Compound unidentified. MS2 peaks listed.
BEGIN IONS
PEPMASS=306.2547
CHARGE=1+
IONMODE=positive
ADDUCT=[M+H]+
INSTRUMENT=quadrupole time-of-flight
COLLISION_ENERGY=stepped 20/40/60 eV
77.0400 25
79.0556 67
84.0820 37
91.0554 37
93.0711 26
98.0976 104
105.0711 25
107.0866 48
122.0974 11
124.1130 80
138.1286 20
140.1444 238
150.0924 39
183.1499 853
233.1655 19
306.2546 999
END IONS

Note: [M+H]+ assumed; M = 306.2547 - 1.0073 = 305.2474 Da.
Candidate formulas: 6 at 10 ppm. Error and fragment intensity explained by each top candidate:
C15H32FN3O2 -1.4 ppm, 29%
C18H31N3O +2.3 ppm, 100%
C16H36NO2P -3.1 ppm, 24%
C11H28FN9 +7.4 ppm, 85%
C15H35N3OS -8.7 ppm, 23%
Top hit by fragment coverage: C18H31N3O [+2.3 ppm, RDBE 5]
With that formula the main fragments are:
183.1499 C10H19N2O+, loss of C8H13N
140.1444 C9H18N+, loss of C9H14N2O
124.1130 C8H14N+, loss of C10H18N2O
98.0976 C6H12N+, loss of C12H20N2O
79.0556 C6H7+, loss of C12H25N3O
Proposed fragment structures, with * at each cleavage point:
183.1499 *C(=O)NC1CCN(CCCC)CC1
140.1444 *C1CCN(CCCC)CC1
124.1130 *N1CC2CC=CCC2C1
79.0556 *C1CC=CCC1*
Identified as CCCCN1CCC(NC(=O)N2CC3CC=CCC3C2)CC1 (molecular formula C18H31N3O).
